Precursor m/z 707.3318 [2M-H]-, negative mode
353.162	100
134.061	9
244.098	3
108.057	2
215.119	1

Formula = C19H22N4O3
Fragments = 353.162 C19H21N4O3-, 134.061 C8H8NO-
Smiles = Cc1ccc(C(=O)NC2CC(C(=O)O)CC2n2cc(C3CC3)nn2)cc1
Instrument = Bruker timsTOF Pro 2
Collision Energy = 20/40/60 eV combined
Ccs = 258.3
